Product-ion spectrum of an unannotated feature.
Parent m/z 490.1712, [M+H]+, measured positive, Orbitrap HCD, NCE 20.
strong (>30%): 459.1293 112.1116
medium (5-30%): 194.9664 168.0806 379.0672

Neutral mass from [M+H]+: 490.1712 - 1.0073 = 489.1639 Da.
formula_candidates=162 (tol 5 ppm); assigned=C28H28ClN3OS; error=-0.5 ppm; rdbe=16
Peak-by-peak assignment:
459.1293 C27H24ClN2OS+, loss of methylamine (CH5N)
379.0672 C21H16ClN2OS+, loss of C7H13N
194.9664 C9H4ClOS+, loss of C19H25N3
168.0806 C12H10N+, loss of C16H19ClN2OS
112.1116 C7H14N+, loss of C21H15ClN2OS
Assign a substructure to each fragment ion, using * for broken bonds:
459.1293 *C1CCC(N(Cc2cccc(-c3ccncc3)c2)C(=O)c2sc3ccccc3c2Cl)CC1
379.0672 *N(Cc1cccc(-c2ccncc2)c1)C(=O)c1sc2ccccc2c1Cl
194.9664 *C(=O)c1sc2ccccc2c1Cl
168.0806 *Cc1cccc(-c2ccncc2)c1
Hence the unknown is CNC1CCC(N(Cc2cccc(-c3ccncc3)c2)C(=O)c2sc3ccccc3c2Cl)CC1, corresponding to C28H28ClN3OS.
